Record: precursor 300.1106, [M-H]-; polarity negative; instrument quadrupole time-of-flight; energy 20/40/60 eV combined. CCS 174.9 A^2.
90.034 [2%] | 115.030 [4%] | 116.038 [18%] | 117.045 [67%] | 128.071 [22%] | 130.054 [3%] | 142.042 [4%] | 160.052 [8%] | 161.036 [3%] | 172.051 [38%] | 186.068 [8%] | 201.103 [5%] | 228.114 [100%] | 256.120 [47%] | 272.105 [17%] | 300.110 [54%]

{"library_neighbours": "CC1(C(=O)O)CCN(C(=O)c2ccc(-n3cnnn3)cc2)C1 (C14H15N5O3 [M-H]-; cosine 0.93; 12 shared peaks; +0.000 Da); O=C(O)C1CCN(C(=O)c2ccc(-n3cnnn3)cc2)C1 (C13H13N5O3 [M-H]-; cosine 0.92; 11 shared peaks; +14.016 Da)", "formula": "C14H15N5O3", "fragments": "256.120 C13H14N5O-, 128.071 C6H10NO2-", "groups": "carboxylic acid; amide; benzene ring; piperidine", "smiles": "O=C(O)C1CCCN(C(=O)c2ccc(-n3cnnn3)cc2)C1", "name": "1-[4-(1H-1,2,3,4-tetrazol-1-yl)benzoyl]piperidine-3-carboxylic acid"}
